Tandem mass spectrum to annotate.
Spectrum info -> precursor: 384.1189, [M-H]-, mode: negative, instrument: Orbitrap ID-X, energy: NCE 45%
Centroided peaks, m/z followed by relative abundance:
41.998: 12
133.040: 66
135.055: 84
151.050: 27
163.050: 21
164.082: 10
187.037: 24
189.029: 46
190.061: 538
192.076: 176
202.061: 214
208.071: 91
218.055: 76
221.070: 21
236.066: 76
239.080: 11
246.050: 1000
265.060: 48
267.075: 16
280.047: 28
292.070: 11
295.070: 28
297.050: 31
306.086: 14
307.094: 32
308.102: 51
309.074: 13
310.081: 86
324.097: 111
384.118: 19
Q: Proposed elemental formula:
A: C19H19N3O6
Q: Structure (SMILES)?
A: COc1cccc(C2C3=C(COC3=O)Nc3c2c(=O)n(C)c(=O)n3C)c1OC
